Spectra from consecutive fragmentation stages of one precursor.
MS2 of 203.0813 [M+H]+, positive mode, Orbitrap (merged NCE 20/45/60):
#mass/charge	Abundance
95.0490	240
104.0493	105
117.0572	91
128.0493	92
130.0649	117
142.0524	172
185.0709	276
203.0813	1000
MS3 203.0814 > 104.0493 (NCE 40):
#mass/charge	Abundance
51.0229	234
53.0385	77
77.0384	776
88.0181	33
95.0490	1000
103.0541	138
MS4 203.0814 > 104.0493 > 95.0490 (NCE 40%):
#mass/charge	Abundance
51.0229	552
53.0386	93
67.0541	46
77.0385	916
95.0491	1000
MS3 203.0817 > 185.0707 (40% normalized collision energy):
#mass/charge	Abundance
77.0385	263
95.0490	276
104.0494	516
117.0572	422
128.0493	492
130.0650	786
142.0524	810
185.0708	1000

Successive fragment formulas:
C11H11N2O2+ -(H2O)-> C11H9N2O+
{"formula": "C11H10N2O2", "smiles": "Cc1cn(-c2ccccc2)nc1C(=O)O"}
